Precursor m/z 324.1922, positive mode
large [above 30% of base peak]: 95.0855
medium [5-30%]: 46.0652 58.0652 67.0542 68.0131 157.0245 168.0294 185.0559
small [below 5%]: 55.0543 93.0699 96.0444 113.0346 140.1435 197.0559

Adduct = [M+H]+
Candidate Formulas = C16H31ClFNS (-0.2 ppm), C16H25N3O4 (+1.3 ppm), C14H30NO5P (-3.8 ppm); 13 CHNOPSFCl formulas within 5 ppm
Formula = C16H25N3O4
Fragments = 185.0559 C7H9N2O4+; 168.0294 C7H6NO4+; 157.0245 C5H5N2O4+; 95.0855 C7H11+; 68.0131 C3H2NO+; 67.0542 C5H7+; 58.0652 C3H8N+; 46.0652 C2H8N+
Smiles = CCOC(=O)c1cc(C(=O)NCC2(CN(C)C)CCCC2)on1
Instrument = Orbitrap ID-X
Collision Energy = NCE 45
